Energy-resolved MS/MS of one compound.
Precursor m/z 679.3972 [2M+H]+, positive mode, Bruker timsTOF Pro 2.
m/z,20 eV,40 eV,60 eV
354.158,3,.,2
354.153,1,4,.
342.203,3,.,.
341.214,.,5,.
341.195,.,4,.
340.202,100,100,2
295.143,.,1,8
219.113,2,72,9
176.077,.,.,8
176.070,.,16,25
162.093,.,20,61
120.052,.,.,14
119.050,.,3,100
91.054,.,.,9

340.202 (C20H26N3O2+) is most intense at low collision energy but is overtaken by 119.050 (C8H7O+) at high collision energy.
1. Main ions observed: 340.202 C20H26N3O2+; 219.113 C12H15N2O2+; 176.070 C10H10NO2+; 162.093 C10H12NO+; 119.050 C8H7O+
2. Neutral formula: C20H25N3O2
3. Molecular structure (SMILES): CCc1ccccc1NC(=O)CNC(=O)c1ccc(CN(C)C)cc1
4. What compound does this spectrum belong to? 2-({4-[(dimethylamino)methyl]phenyl}formamido)-N-(2-ethylphenyl)acetamide
